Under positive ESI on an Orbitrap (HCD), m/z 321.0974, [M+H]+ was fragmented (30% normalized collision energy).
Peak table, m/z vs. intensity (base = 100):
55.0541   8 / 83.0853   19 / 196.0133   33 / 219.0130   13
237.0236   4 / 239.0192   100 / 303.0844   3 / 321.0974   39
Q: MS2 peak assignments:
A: 239.0192 C8H7ClF3N2O+; 196.0133 C7H6ClF3N+; 83.0853 C6H11+
Q: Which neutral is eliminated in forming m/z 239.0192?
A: C6H10
Q: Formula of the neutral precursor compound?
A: C14H16ClF3N2O
Q: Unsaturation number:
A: 6
Q: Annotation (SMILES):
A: O=C(Nc1ccc(Cl)c(C(F)(F)F)c1)NC1CCCCC1
